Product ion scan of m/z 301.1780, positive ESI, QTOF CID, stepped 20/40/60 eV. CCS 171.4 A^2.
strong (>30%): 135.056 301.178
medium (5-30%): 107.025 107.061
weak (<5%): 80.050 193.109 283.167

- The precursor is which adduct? [M+H]+
- Possible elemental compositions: C7H22ClFN10 (+1.9 ppm), C15H20N6O (+2.9 ppm), C16H25FO4 (-9.9 ppm); 22 CHNOPSFCl formulas within 10 ppm
- Provide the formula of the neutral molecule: C15H20N6O
- Which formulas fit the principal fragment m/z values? 283.167 C15H19N6+, 135.056 C7H7N2O+, 107.061 C6H7N2+, 107.025 C5H3N2O+
- What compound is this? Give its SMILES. CN(Cc1ccnc(N(C)C)n1)C(=O)c1cn2c(n1)CCC2
